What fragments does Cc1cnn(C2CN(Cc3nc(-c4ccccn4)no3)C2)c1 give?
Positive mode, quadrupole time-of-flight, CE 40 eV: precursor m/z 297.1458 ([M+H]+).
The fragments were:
strong (>30%): 68.050 [C4H6N+]
medium (5-30%): 78.034 [C5H4N+] 83.060 [C4H7N2+] 111.056 121.076 [C7H9N2+] 122.083 [C7H10N2+] 150.103 [C8H12N3+]
weak (<5%): 105.045 [C6H5N2+]
CCS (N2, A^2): 163.5
